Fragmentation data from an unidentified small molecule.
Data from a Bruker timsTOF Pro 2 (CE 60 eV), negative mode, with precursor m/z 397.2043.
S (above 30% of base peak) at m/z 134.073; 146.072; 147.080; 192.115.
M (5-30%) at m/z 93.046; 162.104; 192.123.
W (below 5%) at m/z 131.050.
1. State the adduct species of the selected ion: [M-H]-
2. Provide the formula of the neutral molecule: C22H27FN4O2
3. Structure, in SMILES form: Cc1nc(N2CCOCC2)ccc1NC(=O)NC1(c2ccc(F)cc2)CCCC1
